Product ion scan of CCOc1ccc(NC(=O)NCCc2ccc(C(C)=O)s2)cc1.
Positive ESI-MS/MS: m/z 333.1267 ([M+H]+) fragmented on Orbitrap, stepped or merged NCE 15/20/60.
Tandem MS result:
43.018/18
92.049/2
108.044/4
110.060/24
111.026/11
111.044/3
125.042/2
128.053/5
136.076/2
138.091/100
153.037/18
170.063/4
181.097/8
196.043/6
291.117/12
333.124/6
